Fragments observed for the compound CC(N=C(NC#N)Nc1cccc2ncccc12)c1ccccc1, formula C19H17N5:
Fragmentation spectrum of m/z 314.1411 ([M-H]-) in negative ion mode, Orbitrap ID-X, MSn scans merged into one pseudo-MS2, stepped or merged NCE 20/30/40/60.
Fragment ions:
41.014(353) CHN2-
143.061(1000) C9H7N2-
170.072(22) C10H8N3-
314.140(385) C19H16N5-
